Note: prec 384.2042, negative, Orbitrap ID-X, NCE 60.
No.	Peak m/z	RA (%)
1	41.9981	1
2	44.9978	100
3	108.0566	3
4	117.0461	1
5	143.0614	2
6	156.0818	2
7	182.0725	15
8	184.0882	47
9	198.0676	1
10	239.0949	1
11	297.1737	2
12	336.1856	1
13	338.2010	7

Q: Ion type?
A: [M+HCOO]-
Q: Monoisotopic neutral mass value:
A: 339.2059
Q: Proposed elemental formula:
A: C19H25N5O
Q: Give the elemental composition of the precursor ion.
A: C20H26N5O3-
Q: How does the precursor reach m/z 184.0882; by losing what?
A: C9H16N2O3
Q: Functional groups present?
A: amide; secondary amine; aniline nitrogen; benzene ring; piperidine
Q: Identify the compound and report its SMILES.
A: Cc1ccc(Nc2cccc(C(=O)NCC3(C)CCNCC3)c2)nn1
